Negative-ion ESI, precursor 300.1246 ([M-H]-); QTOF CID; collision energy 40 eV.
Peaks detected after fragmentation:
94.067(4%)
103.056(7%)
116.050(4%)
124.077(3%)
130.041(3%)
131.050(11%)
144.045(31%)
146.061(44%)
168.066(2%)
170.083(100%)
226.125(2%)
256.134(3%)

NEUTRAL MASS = 301.1314
CANDIDATE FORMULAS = C17H19NO4 (+1.6 ppm), C9H24ClN5O2S (-6.8 ppm), C12H25F2NOS2 (-8.9 ppm); 32 CHNOPSFCl formulas within 10 ppm
FORMULA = C17H19NO4
GROUPS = carboxylic acid, amide, benzene ring, pyrrolidine
SMILES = O=C(C1Cc2ccccc21)N1CC2COCCC2(C(=O)O)C1
